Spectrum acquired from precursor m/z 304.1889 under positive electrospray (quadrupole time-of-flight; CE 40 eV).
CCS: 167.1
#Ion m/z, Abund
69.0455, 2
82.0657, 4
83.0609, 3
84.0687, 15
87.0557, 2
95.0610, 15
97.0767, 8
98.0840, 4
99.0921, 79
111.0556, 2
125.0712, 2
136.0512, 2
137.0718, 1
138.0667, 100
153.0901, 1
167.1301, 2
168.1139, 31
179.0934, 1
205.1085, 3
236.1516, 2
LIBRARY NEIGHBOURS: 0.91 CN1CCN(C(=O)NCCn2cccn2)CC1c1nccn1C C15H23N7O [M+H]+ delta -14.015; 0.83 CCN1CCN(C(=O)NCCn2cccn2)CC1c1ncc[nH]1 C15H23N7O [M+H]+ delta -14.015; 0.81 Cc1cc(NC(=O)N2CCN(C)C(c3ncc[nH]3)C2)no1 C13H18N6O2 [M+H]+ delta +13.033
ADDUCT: [M+H]+
CANDIDATE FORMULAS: C11H22FN7O2 (-0.9 ppm), C14H21N7O (+2.9 ppm), C11H25N7OS (-8.3 ppm); 16 CHNOPSFCl formulas within 10 ppm
FORMULA: C14H21N7O
FRAGMENTS: 168.1139 C8H14N3O+; 138.0667 C6H8N3O+; 99.0921 C5H11N2+; 95.0610 C5H7N2+; 84.0687 C4H8N2+
GROUPS: tertiary amine, urea, piperazine, imidazole, pyrazole
SMILES: c1(C2CN(C(=O)NCCn3cccn3)CCN2C)ncc[nH]1
